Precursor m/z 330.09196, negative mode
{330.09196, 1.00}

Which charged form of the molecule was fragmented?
[M-H]-
MONOISOTOPIC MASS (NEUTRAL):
331.0991
Which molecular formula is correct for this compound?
C16H17N3O3S
Ion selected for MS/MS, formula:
C16H16N3O3S-
Which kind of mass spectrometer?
Orbitrap ID-X
CE:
NCE 20%
